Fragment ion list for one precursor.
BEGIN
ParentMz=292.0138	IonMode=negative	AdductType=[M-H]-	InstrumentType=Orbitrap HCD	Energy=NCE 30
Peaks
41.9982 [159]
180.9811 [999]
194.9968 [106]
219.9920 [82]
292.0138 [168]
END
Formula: C12H8ClN3O4
Smiles: O=C1CCC(N2C(=O)c3ccnc(Cl)c3C2=O)C(=O)N1
